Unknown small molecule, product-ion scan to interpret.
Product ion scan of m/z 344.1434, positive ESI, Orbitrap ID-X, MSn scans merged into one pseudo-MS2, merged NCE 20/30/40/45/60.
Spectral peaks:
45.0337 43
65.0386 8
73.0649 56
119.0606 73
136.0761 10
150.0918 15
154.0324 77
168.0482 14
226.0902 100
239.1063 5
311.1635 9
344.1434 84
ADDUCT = [M+H]+
FORMULA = C18H21N3O2S
CLASS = Benzimidazoles
SMILES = COCCCOc1ccnc(CSc2nc3ccccc3[nH]2)c1C
